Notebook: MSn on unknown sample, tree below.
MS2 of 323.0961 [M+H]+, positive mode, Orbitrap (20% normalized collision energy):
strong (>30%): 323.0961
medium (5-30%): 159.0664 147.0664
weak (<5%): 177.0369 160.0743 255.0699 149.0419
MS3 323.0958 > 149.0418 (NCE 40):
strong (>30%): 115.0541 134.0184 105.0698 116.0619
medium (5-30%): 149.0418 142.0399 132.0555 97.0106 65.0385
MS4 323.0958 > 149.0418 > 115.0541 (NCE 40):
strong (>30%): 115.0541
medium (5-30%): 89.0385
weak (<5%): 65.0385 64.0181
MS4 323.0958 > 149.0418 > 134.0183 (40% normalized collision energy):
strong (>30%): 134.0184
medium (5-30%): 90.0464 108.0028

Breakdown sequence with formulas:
C17H15N4OS+ -(C8H6N4O)-> C9H9S+ -(H2S)-> C9H7+
C17H15N4OS+ -(C8H6N4O)-> C9H9S+ -(CH3)-> C8H6S+
Formula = C17H14N4OS
Smiles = c1coc(C(CNc2ncnc3ncccc23)c2ccsc2)c1
